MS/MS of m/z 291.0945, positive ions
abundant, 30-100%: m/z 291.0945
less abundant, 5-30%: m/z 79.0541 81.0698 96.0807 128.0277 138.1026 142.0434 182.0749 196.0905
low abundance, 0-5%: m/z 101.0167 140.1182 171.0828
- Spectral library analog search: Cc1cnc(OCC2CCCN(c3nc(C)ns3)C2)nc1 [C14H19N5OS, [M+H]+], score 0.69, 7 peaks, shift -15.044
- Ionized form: [M+H]+
- Candidate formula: C10H18N4O2S2
- Precursor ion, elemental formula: C10H19N4O2S2+
- Label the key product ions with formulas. 196.0905 C9H14N3S+, 128.0277 C4H6N3S+, 81.0698 C6H9+
- What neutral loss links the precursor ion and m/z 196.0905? CH5NO2S
- Connectivity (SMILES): Cc1nsc(N2CCCCC2CNS(C)(=O)=O)n1
- Instrument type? Orbitrap ID-X
- Collision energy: NCE 20/45/60 merged
